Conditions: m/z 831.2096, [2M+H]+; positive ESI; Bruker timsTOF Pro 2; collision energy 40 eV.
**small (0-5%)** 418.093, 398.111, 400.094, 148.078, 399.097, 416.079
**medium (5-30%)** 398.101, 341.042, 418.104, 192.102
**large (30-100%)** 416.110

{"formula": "C20H21N3O3S2", "smiles": "O=C(NCCCO)c1ccc(CSc2nc3sc4c(c3c(=O)[nH]2)CCC4)cc1"}
